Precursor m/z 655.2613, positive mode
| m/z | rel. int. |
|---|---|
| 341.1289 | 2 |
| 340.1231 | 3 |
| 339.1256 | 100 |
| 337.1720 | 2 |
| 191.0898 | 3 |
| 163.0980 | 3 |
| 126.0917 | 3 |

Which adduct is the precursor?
[2M+Na]+
If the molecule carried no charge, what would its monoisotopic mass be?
316.1358
What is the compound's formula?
C16H20N4OS
Fragment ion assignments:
339.1256 C16H20N4NaOS+
Substructure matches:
amide; thioether; benzene ring; piperidine
Structure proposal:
CC1CCCN(C(=O)CSc2nnc(-c3ccccc3)[nH]2)C1
Instrument:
Bruker timsTOF Pro 2
CE:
60 eV
Collision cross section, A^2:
298.6
